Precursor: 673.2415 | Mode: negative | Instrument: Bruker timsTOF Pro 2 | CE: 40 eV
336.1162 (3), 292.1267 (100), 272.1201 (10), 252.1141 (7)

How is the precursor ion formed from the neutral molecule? [2M-H]-
Deduce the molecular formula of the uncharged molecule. C16H17F2N3O3
What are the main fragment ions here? 292.1267 C15H16F2N3O-; 272.1201 C15H15FN3O-; 252.1141 C15H14N3O-
Molecular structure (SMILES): Cn1ncc(C(=O)Nc2ccc(C(C)(C)C(=O)O)cc2)c1C(F)F
